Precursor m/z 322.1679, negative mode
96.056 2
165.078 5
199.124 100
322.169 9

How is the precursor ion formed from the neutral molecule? [M-H]-
Empirical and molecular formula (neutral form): C18H21N5O
Determine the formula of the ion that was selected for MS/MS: C18H20N5O-
Main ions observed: 199.124 C13H15N2-; 165.078 C7H9N4O-
The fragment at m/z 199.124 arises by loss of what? C5H5N3O
2D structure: CC1=Nc2ccccc2C12CCN(C(=O)Nc1cnn(C)c1)CC2
Instrument: Orbitrap ID-X
CE: 20% (normalized)
